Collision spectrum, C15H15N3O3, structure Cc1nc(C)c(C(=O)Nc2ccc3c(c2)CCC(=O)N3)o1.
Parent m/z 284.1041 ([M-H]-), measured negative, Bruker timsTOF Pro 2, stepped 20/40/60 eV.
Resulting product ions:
187.0518, Intensität 100 = C10H7N2O2- | 284.1047, Intensität 55 = C15H14N3O3- | 96.0459, Intensität 19 = C5H6NO- | 185.0352, Intensität 6 | 159.0557, Intensität 4 = C9H7N2O- | 157.0412, Intensität 3 = C9H5N2O-
CCS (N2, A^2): 174.2
